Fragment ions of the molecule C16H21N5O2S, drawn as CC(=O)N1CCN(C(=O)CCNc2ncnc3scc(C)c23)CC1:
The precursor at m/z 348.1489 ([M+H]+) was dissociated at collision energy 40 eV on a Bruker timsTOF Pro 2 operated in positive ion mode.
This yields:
178.044[1.00][C8H8N3S+] 166.044[0.43][C7H8N3S+] 141.102[0.17][C7H13N2O+] 220.054[0.14][C10H10N3OS+] 129.103[0.09][C6H13N2O+] 183.113[0.08][C9H15N2O2+] 87.092[0.05][C4H11N2+] 112.076[0.05][C6H10NO+]
